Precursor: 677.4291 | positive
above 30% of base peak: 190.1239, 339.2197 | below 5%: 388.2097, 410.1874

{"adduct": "[2M+H]+", "neutral_mass": "338.2107", "formula": "C20H26N4O", "fragments": "339.2197 C20H27N4O+; 190.1239 C12H16NO+", "groups": "tertiary amine, benzene ring, morpholine", "smiles": "CC1CN(Cc2nnc(C3CC3)n2C2CC2)C(c2ccccc2)CO1", "instrument": "Bruker timsTOF Pro 2", "collision_energy": "20/40/60 eV combined", "ccs": "256.3"}
